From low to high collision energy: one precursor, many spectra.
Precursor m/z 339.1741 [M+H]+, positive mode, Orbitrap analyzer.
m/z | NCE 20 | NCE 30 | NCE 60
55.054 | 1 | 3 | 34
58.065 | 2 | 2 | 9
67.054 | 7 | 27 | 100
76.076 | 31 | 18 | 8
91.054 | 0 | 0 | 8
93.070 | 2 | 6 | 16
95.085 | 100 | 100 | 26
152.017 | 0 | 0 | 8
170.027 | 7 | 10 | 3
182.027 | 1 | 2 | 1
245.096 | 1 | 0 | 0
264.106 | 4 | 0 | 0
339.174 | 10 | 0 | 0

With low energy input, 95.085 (C7H11+) is the prominent product ion; with high energy input, 67.054 (C5H7+) is.
FRAGMENTS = 95.085 C7H11+; 93.070 C7H9+; 76.076 C3H10NO+; 67.054 C5H7+; 55.054 C4H7+
FORMULA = C17H26N2O3S
SMILES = CN(CCO)S(=O)(=O)c1ccccc1CNC1CCC12CCC2
